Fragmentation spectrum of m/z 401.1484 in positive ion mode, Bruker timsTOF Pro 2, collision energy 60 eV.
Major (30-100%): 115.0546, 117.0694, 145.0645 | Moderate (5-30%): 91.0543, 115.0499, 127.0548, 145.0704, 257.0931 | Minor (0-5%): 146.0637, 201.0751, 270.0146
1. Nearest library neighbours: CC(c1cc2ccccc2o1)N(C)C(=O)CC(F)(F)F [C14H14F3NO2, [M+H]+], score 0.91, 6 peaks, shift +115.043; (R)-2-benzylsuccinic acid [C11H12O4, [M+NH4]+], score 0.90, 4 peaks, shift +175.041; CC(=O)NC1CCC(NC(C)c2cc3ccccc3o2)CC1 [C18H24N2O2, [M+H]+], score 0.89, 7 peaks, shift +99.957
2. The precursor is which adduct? [M+Na]+
3. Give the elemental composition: C22H22N2O4
4. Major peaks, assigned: 201.0751 C10H12NNaO2+, 145.0645 C10H9O+, 127.0548 C10H7+, 117.0694 C9H9+, 115.0546 C9H7+, 91.0543 C7H7+
5. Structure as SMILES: CC(NC(=O)COc1cccc(N2CCCC2=O)c1)c1cc2ccccc2o1
